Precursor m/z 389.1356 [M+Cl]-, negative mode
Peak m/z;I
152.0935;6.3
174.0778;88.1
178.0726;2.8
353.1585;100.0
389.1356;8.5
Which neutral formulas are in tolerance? C15H18N10O (-0.9 ppm), C13H27ClN4O5 (-2.3 ppm), C19H25ClF2N2 (-3.5 ppm); 27 CHNOPSFCl formulas within 5 ppm. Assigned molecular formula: C15H18N10O. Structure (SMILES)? Cc1nnnn1-c1cccc(NC(=O)NC2CCc3nnnn3CC2)c1. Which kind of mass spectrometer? Orbitrap ID-X. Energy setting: NCE 20%.
